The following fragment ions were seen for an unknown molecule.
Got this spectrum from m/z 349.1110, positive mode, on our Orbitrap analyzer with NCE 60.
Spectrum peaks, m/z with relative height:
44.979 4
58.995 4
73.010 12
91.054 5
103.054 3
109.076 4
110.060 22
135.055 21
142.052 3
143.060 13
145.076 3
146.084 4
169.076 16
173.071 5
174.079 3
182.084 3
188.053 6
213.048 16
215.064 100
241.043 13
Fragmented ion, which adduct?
[M+H]+
What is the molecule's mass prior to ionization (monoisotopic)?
348.1045
What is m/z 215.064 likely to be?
C12H11N2S+
Lost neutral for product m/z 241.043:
C6H8N2
Composition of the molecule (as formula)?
C19H16N4OS
Candidate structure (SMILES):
Cc1ccnc(NC(=O)c2sc3nc(-c4ccccc4)cn3c2C)c1
Any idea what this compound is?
SDCCGSBI-0133601.P001
